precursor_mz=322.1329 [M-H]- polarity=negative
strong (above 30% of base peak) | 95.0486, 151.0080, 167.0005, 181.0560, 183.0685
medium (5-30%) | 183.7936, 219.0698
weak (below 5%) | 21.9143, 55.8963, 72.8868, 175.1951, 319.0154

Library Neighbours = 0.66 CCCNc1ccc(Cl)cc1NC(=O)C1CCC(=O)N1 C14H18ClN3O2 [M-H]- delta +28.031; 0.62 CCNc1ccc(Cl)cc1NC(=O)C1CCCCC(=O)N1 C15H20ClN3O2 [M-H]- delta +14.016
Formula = C16H22ClN3O2
Fragments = 219.0698 C12H12ClN2-, 183.0685 C9H12ClN2-, 167.0005 C7H4ClN2O-, 151.0080 C7H4ClN2-, 95.0486 C6H7O-
Groups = amide; lactam; aniline nitrogen; benzene ring; aryl chloride
Smiles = CCCNc1ccc(Cl)cc1NC(=O)C1CCCCC(=O)N1
Instrument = Bruker timsTOF Pro 2
Collision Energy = 40 eV
Ccs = 189.0
